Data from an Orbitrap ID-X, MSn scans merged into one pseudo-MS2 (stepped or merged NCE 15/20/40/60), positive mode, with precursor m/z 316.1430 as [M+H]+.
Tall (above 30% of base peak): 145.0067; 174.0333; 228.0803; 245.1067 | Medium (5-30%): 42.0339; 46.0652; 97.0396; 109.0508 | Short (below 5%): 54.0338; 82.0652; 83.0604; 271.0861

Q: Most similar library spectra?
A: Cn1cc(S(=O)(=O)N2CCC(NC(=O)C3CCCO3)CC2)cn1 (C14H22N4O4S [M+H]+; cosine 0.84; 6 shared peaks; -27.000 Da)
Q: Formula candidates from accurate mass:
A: C14H22ClN3O3 (+2.4 ppm), C12H21N5O3S (-2.5 ppm), C13H22N3O4P (+3.0 ppm), C20H17N3O (-4.6 ppm); 17 CHNOPSFCl formulas within 5 ppm
Q: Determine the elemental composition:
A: C12H21N5O3S
Q: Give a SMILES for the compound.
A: CCNC(=O)NC1CCN(S(=O)(=O)c2cnn(C)c2)CC1
